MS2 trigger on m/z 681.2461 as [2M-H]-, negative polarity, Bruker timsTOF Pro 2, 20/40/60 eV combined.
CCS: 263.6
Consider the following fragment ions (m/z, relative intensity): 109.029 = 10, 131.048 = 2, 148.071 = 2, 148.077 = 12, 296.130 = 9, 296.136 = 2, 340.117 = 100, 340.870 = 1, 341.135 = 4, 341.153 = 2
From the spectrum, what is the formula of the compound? C19H19NO5. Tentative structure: O=C(CCc1ccccc1C(=O)O)NCC1COc2ccccc2O1.
